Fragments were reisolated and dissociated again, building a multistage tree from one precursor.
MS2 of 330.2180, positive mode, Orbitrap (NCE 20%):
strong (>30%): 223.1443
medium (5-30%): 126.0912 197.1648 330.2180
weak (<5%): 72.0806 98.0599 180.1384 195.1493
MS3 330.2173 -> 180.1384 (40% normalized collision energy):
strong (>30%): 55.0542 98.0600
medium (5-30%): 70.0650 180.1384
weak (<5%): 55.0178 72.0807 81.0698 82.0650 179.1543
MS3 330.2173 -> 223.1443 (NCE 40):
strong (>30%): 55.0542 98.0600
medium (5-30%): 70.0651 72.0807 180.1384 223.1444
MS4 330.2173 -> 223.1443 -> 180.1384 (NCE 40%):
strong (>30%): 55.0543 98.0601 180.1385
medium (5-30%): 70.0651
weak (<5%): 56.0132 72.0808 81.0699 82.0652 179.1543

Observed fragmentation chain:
C19H28N3O2+ -(C8H10N2O)-> C11H18NO+
C19H28N3O2+ -(C7H9N)-> C12H19N2O2+ -(CHNO)-> C11H18NO+
1. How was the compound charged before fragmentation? [M+H]+
2. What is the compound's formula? C19H27N3O2
3. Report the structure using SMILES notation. O=C(CC1CCN(C(=O)NCc2ccccc2)CC1)N1CCCC1
